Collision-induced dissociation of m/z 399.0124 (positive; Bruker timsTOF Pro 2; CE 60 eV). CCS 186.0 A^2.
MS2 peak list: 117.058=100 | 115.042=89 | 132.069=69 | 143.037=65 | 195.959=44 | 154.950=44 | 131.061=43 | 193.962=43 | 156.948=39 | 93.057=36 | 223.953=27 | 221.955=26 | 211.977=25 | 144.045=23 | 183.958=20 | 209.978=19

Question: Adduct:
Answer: [M+H]+
Question: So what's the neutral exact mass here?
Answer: 398.0048
Question: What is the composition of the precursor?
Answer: C14H16BrN4O3S+
Question: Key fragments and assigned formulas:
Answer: 154.950 C6H4Br+, 93.057 C6H7N+
Question: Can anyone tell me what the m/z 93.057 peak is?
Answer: C6H7N+
Question: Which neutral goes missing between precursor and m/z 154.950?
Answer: C8H12N4O3S
Question: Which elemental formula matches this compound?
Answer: C14H15BrN4O3S
Question: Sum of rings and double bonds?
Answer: 9
Question: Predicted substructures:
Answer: amide, benzene ring, aryl bromide
Question: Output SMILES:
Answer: CC1(NC(=O)c2cn(-c3cccc(Br)c3)nn2)CCS(=O)(=O)C1
